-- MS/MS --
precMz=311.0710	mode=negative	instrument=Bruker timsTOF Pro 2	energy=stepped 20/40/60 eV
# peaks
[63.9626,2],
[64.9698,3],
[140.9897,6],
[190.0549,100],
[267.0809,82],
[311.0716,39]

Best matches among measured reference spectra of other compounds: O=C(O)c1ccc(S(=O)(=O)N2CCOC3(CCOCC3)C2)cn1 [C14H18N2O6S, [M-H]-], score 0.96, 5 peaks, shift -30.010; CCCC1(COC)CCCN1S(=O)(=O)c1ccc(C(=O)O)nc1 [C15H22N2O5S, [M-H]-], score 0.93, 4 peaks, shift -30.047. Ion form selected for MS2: [M-H]-. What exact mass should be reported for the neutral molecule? 312.0780. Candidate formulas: C13H16N2O5S (+0.9 ppm), C14H18ClN2O2P (-3.7 ppm), C15H14F2O5 (-8.5 ppm); 69 CHNOPSFCl formulas within 10 ppm. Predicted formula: C13H16N2O5S. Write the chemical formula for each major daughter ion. 267.0809 C12H15N2O3S-, 190.0549 C7H12NO3S-, 140.9897 C5H3NO2S-. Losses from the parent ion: CO2 (carbon dioxide) to 267.0809. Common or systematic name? 5-({3a-methyl-hexahydro-1H-furo[3,4-c]pyrrol-5-yl}sulfonyl)pyridine-2-carboxylic acid. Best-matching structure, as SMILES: CC12COCC1CN(S(=O)(=O)c1ccc(C(=O)O)nc1)C2.
